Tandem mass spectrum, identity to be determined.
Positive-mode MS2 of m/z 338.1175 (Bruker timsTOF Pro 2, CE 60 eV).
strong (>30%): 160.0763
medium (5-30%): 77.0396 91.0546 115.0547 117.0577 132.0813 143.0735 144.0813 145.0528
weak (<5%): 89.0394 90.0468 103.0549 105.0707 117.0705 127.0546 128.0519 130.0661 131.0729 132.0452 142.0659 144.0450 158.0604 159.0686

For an [M+H]+ ion, the uncharged species has mass 338.1175 - 1.0073 = 337.1102 Da.
Candidate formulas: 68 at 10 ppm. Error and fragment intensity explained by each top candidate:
C13H13F2N7O2 +1.0 ppm, 100%
C15H19N3O4S +1.8 ppm, 100%
C16H15N7S -2.2 ppm, 100%
C20H16FNO3 -3.6 ppm, 100%
C18H15F4NO +3.7 ppm, 100%
Explained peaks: C15H19N3O4S ties C16H15N7S. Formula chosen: C15H19N3O4S (+1.8 ppm, RDBE 8).
Subformula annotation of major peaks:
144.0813 C10H10N+, loss of C5H10N2O4S
143.0735 C10H9N+, loss of C5H11N2O4S
142.0659 C10H8N+, loss of C5H12N2O4S
132.0813 C9H10N+, loss of C6H10N2O4S
127.0546 C10H7+, loss of C5H13N3O4S
115.0547 C9H7+, loss of C6H13N3O4S
77.0396 C6H5+, loss of C9H15N3O4S; phenyl
Bond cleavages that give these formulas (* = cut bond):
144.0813 *c1c(C)n(C)c2ccccc12
143.0735 *c1c(C)n(C)c2ccccc12
142.0659 *c1c(C)n(C)c2ccccc12
The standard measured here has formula C15H19N3O4S and structure Cc1c(S(=O)(=O)N2CCOCC2C(N)=O)c2ccccc2n1C.
